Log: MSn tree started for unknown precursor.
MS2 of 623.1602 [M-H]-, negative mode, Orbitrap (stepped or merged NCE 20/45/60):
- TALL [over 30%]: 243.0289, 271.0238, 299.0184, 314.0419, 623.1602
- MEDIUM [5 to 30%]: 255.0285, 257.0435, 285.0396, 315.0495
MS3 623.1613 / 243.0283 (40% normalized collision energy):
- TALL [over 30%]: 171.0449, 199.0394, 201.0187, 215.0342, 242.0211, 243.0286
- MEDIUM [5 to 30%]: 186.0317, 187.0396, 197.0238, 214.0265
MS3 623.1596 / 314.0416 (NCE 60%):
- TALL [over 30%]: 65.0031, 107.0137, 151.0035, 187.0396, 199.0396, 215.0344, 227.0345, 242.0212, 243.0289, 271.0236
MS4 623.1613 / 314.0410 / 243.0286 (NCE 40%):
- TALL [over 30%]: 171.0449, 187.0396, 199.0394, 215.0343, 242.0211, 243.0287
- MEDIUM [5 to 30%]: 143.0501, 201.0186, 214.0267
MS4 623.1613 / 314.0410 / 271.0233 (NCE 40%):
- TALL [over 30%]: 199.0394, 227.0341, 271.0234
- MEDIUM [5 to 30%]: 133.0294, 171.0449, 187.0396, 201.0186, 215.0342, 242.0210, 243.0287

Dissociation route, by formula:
C28H31O16-, minus C12H21O9 gives C16H10O7-, minus C2H3O gives C14H7O6-
formula	C28H32O16
np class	Shikimates and Phenylpropanoids / Flavonoids / Flavonols
smiles	COc1cc(-c2oc3cc(O)cc(O)c3c(=O)c2OC2OC(CO)C(O)C(O)C2OC2OC(C)C(O)C(O)C2O)ccc1O
name	Isorhamnetin 3-neohesperidoside
